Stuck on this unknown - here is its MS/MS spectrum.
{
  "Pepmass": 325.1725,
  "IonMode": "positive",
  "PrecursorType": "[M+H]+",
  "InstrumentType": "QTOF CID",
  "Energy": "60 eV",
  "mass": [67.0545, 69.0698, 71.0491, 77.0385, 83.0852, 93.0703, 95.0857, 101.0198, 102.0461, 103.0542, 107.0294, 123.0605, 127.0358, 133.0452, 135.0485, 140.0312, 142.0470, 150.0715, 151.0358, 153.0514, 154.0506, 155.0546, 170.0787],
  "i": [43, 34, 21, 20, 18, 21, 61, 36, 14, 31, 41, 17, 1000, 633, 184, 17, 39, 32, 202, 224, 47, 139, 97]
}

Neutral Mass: 324.1649
Precursor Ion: C17H23F2N2O2+
Fragments: 155.0546 C8H7F2N+, 153.0514 C9H7F2+, 151.0358 C9H5F2+, 133.0452 C9H6F+, 127.0358 C7H5F2+
Formula: C17H22F2N2O2
Rdbe: 7
Groups: urea, benzene ring, aryl fluoride
Name: 3-[2-(2,3-difluorophenyl)cyclopropyl]-1-[1-(oxan-4-yl)ethyl]urea
Smiles: CC(NC(=O)NC1CC1c1cccc(F)c1F)C1CCOCC1
